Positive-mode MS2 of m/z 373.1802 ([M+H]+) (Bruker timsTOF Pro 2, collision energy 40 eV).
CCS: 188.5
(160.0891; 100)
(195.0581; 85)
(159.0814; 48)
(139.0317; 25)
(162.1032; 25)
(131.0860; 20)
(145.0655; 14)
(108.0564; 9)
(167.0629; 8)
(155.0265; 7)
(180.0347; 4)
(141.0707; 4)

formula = C20H25ClN4O
fragments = 195.0581 C11H12ClO+; 162.1032 C9H12N3+; 159.0814 C11H11O+; 139.0317 C8H8Cl+; 131.0860 C10H11+
name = N-(9-chloro-7-methyl-2,3,4,5-tetrahydro-1-benzoxepin-5-yl)-1-(pyrimidin-2-yl)piperidin-4-amine
smiles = Cc1cc(Cl)c2c(c1)C(NC1CCN(c3ncccn3)CC1)CCCO2
